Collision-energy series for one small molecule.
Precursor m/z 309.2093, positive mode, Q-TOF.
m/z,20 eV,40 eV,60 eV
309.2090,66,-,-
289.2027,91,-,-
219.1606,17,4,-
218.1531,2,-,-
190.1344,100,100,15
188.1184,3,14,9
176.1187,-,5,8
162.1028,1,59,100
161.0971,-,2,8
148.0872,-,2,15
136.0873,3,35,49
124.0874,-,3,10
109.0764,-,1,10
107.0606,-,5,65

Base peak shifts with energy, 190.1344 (C11H16N3+) first, then 162.1028 (C9H12N3+) at the top of the ramp.
ADDUCT	[M+H]+
FORMULA	C16H25FN4O
SMILES	Cc1cc(C)nc(N2CCCC(N(C)C(=O)C(C)(C)F)C2)n1
